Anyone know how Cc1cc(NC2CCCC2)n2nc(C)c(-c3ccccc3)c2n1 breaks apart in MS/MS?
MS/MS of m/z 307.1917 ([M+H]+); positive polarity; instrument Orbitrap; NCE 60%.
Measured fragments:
[42.034, 5]
[69.070, 6]
[83.060, 15]
[110.071, 11]
[116.049, 9]
[130.065, 9]
[132.081, 4]
[133.076, 3]
[134.060, 3]
[136.087, 3]
[157.076, 51]
[171.092, 3]
[181.076, 10]
[183.079, 3]
[197.095, 10]
[198.103, 71]
[222.103, 22]
[223.098, 5]
[224.106, 54]
[239.129, 100]
